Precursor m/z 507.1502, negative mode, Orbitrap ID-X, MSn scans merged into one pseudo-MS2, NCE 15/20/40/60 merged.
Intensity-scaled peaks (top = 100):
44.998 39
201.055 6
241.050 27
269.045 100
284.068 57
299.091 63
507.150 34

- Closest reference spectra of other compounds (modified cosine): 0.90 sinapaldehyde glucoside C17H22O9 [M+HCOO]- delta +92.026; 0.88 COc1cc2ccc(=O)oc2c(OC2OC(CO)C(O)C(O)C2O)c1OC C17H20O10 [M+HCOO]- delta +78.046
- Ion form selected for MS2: [M+HCOO]-
- exact_mass_neutral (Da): 462.1526
- Formulas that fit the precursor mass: C23H26O10 (-1.3 ppm), C20H23F5N4OS (+1.6 ppm), C19H23ClN8O4 (-2.3 ppm); 157 CHNOPSFCl formulas within 5 ppm
- What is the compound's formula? C23H26O10
- Compound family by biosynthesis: Shikimates and Phenylpropanoids / Isoflavonoids
- Structure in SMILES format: COc1ccc2c(c1OC)OC1c3ccc(OC4OC(CO)C(O)C(O)C4O)cc3OCC21
- What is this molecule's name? Methylnissolin-3-O-glucoside
